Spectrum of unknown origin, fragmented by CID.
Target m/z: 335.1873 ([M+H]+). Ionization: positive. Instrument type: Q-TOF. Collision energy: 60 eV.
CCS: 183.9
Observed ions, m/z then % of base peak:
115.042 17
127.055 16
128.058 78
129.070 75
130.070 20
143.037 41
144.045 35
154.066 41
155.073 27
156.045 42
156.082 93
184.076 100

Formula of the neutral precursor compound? C20H22N4O. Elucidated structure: C=CCn1cc(C(=O)N2CCCC2Cn2cccn2)c2ccccc21.
